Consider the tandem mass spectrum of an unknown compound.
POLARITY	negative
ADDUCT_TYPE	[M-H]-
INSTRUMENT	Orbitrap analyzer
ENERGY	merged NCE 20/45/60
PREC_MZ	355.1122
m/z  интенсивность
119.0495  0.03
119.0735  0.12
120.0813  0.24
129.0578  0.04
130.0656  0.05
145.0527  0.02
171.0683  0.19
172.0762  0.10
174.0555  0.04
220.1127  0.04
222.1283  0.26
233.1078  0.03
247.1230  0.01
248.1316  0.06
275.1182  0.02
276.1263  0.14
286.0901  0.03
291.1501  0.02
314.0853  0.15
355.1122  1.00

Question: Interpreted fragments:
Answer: 172.0762 C11H10NO-, 171.0683 C11H9NO-, 130.0656 C9H8N-, 129.0578 C9H7N-, 120.0813 C8H10N-, 119.0735 C8H9N-
Question: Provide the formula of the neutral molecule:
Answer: C19H20N2O3S
Question: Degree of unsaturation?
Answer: 11
Question: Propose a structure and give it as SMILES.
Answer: Cc1cc(C)cc(NS(=O)(=O)c2ccc(-c3c(C)noc3C)cc2)c1
Question: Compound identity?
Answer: 4-(3,5-DIMETHYL-1,2-OXAZOL-4-YL)-N-(3,5-DIMETHYLPHENYL)BENZENE-1-SULFONAMIDE
